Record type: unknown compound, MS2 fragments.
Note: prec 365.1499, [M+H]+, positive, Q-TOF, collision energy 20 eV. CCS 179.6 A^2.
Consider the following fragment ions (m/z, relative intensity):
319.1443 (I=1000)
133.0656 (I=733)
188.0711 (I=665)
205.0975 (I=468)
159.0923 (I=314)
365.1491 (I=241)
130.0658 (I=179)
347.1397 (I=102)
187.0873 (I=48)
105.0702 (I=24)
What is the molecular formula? C21H20N2O4
Structure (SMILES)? O=C(O)C(Cc1c[nH]c2ccccc12)NC(=O)C1CCOc2ccccc21
